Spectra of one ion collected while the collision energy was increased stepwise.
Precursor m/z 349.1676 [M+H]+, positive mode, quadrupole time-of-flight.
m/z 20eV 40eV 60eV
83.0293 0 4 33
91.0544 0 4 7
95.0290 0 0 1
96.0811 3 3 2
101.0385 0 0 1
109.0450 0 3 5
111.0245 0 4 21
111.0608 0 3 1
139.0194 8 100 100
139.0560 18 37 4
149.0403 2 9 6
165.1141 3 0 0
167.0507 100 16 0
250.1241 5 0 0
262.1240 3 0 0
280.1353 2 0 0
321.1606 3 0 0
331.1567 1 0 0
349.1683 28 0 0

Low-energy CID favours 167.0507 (C9H8FO2+), whereas high-energy CID favours 139.0194 (C7H4FO2+).
Q: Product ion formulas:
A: 167.0507 C9H8FO2+, 139.0560 C8H8FO+, 139.0194 C7H4FO2+, 111.0245 C6H4FO+, 83.0293 C5H4F+
Q: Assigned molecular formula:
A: C17H21FN4O3
Q: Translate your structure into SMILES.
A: CCOc1c(F)cccc1C(=O)N1CCCC(O)(Cn2ccnn2)C1
